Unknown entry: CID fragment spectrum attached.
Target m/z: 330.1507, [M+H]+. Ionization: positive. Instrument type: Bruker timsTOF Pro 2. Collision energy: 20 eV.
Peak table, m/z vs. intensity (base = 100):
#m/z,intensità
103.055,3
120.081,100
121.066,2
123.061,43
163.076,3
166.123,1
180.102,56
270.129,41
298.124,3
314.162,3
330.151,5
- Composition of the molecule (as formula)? C19H20FNO3
- Elucidated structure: c1ccccc1CC(NC(=O)C(C)c1cccc(F)c1)C(=O)OC
- Name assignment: methyl (2S)-2-[2-(3-fluorophenyl)propanamido]-3-phenylpropanoate
